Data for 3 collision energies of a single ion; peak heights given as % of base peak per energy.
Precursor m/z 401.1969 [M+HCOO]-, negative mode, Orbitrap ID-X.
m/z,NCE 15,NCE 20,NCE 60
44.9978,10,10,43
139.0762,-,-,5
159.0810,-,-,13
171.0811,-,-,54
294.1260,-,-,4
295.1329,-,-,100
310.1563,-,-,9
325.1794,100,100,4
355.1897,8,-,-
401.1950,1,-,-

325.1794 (C21H25O3-) is most intense at low collision energy but is overtaken by 295.1329 (C19H19O3-) at high collision energy.
1. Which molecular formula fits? C22H28O4
2. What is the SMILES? CC1CC2C3CCC4=CC(=O)C=CC4(C)C3=CCC2(C)C1(O)C(=O)CO
3. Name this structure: vamorolone
